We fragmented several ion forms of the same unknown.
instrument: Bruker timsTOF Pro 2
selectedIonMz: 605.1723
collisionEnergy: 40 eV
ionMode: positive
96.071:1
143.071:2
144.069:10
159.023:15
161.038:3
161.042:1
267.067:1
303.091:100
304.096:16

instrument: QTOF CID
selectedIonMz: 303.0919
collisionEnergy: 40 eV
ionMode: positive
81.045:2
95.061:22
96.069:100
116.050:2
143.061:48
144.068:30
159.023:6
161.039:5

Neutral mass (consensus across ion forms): 302.0825 from 605.1723 as [2M+H]+; 302.0846 from 303.0919 as [M+H]+
Which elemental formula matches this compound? C14H14N4O2S. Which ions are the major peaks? from the [2M+H]+ precursor, 303.091 C14H15N4O2S+, 144.069 C9H8N2+. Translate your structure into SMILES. c1cc(C#N)cc2c1CCN2S(=O)(=O)c1c(C)n[nH]c1C.
